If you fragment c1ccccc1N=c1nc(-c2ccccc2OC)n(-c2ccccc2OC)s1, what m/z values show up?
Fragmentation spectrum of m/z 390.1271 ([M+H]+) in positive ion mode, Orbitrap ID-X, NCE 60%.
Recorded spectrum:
**Dominant** 107.0489 [C7H7O+]; 240.1023; 196.0757; 120.0443
**Intermediate** 91.0539 [C7H7+]; 119.0491; 118.0409; 225.0784; 212.0533; 239.0647; 197.0839
